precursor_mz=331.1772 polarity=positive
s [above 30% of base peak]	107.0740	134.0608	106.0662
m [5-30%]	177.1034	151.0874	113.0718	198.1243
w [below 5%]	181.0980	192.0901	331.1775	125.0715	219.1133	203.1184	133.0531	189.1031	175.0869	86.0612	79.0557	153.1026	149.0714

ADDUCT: [M+H]+
FORMULA: C17H22N4O3
SMILES: CCn1cc(OC2COCC2NC(=O)Cc2cccnc2C)cn1
INSTRUMENT: Bruker timsTOF Pro 2
COLLISION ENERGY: 40 eV
CCS: 177.9
